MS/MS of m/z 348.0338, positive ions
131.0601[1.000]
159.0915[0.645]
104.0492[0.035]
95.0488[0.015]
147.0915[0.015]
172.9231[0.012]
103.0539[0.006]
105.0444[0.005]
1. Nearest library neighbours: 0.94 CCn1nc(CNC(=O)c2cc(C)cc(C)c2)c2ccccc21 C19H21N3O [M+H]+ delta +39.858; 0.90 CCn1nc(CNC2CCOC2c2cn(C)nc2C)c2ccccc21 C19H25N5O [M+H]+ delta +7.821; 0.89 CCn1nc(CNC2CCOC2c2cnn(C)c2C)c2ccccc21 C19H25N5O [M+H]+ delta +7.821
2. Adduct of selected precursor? [M+H]+
3. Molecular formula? C15H14BrN3O2
4. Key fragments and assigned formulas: 159.0915 C10H11N2+; 131.0601 C8H7N2+
5. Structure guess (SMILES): CCn1nc(CNC(=O)c2ccc(Br)o2)c2ccccc21
6. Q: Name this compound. 5-BROMO-N-[(1-ETHYL-1H-INDAZOL-3-YL)METHYL]FURAN-2-CARBOXAMIDE
7. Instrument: Orbitrap ID-X
8. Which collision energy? NCE 60%
